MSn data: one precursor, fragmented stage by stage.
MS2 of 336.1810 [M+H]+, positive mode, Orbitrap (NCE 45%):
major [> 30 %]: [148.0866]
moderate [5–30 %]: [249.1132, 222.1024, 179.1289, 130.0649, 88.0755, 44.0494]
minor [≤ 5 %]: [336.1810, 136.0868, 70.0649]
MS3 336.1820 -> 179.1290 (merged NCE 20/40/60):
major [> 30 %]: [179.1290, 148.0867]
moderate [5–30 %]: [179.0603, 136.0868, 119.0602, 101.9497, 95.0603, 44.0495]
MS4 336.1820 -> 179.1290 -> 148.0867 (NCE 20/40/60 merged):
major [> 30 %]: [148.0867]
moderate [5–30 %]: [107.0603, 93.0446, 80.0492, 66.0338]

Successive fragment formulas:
C19H22N5O+ -(C10H7NO)-> C9H15N4+ -(CH5N)-> C8H10N3+
Empirical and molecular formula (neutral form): C19H21N5O
Report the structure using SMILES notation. Cc1ccc(N2CC(N(C)C(=O)Cc3c[nH]c4ccccc34)C2)nn1
What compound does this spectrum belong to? 2-(1H-indol-3-yl)-N-methyl-N-[1-(6-methylpyridazin-3-yl)azetidin-3-yl]acetamide
